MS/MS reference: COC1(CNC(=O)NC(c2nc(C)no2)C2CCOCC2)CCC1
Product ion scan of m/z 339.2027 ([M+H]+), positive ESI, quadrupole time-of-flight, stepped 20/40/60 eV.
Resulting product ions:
67.055: 13; 79.054: 6; 84.081: 23; 96.081: 4; 97.065: 60; 114.092: 100; 116.108: 7; 151.087: 5; 198.124: 56; 224.104: 4; 307.177: 44; 339.203: 7
CCS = 182.0
